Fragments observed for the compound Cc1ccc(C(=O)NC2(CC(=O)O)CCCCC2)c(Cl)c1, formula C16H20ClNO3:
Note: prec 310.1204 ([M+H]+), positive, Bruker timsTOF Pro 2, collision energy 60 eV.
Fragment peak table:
77.0387, 2;
79.0548, 6;
81.0701, 11;
89.0392, 24;
91.0547, 14;
95.0861, 7;
99.0002, 13;
125.0157, 100;
127.0318, 4;
153.0115, 88
